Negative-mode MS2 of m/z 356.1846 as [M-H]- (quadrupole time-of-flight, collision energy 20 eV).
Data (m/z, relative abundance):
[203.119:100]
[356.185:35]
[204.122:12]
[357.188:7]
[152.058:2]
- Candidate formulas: C17H23N7O2 (+1.5 ppm), C13H31N3O6S (-4.1 ppm), C19H29F2NOS (-5.4 ppm), C15H33Cl2N3O2 (-8.7 ppm), C22H23N5 (-9.7 ppm); 43 CHNOPSFCl formulas within 10 ppm
- Formula: C17H23N7O2
- Which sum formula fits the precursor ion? C17H22N7O2-
- Which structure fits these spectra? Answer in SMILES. Cc1ccc(C(=O)N2CCN(C(=O)NC(C)c3nnnn3C)CC2)cc1
